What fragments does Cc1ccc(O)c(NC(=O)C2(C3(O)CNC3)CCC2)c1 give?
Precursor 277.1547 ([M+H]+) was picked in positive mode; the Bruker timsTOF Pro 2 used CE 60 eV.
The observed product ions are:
| m/z | rel. int. |
|---|---|
| 77.039 | 32 |
| 107.049 | 33 |
| 160.076 | 72 |
| 172.076 | 29 |
| 173.108 | 37 |
| 184.075 | 30 |
| 188.071 | 100 |
| 201.102 | 78 |
CCS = 166.3
